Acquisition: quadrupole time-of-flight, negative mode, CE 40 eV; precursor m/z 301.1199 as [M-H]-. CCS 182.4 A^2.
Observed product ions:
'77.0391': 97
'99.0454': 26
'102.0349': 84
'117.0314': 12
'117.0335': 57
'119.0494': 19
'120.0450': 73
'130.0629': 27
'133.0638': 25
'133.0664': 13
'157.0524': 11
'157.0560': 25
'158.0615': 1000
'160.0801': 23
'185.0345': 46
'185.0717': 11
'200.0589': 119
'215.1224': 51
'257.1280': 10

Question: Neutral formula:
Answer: C16H18N2O4
Question: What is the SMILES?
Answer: CCC(C)(NC(=O)c1nc(-c2ccccc2)oc1C)C(=O)O
